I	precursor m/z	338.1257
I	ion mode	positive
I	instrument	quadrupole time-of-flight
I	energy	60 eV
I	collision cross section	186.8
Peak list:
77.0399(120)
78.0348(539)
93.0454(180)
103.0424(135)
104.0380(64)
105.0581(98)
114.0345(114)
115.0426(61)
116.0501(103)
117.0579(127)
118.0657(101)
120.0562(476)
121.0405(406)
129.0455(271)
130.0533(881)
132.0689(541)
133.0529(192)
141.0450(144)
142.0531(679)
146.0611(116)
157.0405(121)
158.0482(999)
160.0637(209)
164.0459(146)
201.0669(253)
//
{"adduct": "[M+H]+", "neutral_mass": "337.1175", "formula": "C17H15N5O3", "fragments": "142.0531 C9H6N2+; 132.0689 C8H8N2+; 130.0533 C8H6N2+; 120.0562 C6H6N3+; 78.0348 C5H4N+", "smiles": "COc1ccc(-n2ccc(C(=O)Nc3cnccc3C(N)=O)n2)cc1"}
